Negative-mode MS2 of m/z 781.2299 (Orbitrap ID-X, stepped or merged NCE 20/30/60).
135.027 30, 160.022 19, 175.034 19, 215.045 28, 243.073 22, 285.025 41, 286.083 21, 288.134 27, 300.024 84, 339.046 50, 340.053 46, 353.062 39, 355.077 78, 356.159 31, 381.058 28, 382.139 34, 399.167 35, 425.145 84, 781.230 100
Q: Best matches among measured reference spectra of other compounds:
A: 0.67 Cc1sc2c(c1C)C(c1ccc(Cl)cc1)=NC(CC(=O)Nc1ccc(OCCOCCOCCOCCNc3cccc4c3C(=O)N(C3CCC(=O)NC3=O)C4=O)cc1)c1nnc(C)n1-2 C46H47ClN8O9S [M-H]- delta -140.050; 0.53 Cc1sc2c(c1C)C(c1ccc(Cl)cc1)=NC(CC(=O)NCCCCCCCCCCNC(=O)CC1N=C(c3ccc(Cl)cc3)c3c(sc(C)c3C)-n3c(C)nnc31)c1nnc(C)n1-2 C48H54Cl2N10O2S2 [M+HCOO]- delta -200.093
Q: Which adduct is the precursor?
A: [M-H]-
Q: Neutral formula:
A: C39H39ClN8O6S
Q: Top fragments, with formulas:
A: 286.083 C14H12N3O4-, 175.034 C9H7N2S-
Q: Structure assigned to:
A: PROTAC BET Degrader-10
Q: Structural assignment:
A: Cc1sc2c(c1C)C(c1ccc(Cl)cc1)=NC(CC(=O)NCCCCCC(=O)NCc1cccc3c1C(=O)N(C1CCC(=O)NC1=O)C3=O)c1nnc(C)n1-2
